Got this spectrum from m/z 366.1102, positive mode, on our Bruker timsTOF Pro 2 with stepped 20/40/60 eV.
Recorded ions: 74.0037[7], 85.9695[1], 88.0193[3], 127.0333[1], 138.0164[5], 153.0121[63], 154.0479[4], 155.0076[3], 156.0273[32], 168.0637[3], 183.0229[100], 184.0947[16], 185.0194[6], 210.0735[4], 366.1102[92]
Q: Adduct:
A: [M+H]+
Q: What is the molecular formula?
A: C14H18F3N3O3S
Q: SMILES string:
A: CC1(C)CN(C(=O)Nc2nc3c(s2)COCC3)CC(C(F)(F)F)O1
